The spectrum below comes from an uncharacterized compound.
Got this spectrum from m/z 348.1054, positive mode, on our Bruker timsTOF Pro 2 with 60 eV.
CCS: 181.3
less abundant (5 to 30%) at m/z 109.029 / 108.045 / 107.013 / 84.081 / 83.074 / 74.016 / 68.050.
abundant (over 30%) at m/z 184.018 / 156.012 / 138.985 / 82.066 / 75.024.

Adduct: [M+H]+. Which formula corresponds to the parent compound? C13H21N3O4S2. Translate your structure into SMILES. C1(CN(C)C)CCN(S(=O)(=O)c2ccc(S(N)(=O)=O)cc2)C1.
